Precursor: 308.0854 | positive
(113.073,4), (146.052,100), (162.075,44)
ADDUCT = [M+H-H2O]+
NEUTRAL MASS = 325.0896
FORMULA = C14H16FN3O3S
FRAGMENTS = 146.052 C10H7F+
SMILES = Cn1nccc1S(=O)(=O)N1CC(O)CC1c1ccc(F)cc1
NAME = 5-(4-fluorophenyl)-1-[(1-methyl-1H-pyrazol-5-yl)sulfonyl]pyrrolidin-3-ol
INSTRUMENT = Bruker timsTOF Pro 2
COLLISION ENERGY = 60 eV
